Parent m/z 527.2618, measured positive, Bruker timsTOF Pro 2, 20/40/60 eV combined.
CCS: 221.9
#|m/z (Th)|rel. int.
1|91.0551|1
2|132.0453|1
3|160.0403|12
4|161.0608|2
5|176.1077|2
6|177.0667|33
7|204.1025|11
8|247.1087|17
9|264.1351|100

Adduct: [2M+H]+
Formula: C13H17N3O3
Fragments: 264.1351 C13H18N3O3+, 247.1087 C13H15N2O3+, 204.1025 C12H14NO2+, 177.0667 C9H9N2O2+, 160.0403 C9H6NO2+
Groups: amide; urea; benzene ring; morpholine
Smiles: NC(=O)NCc1ccc(C(=O)N2CCOCC2)cc1
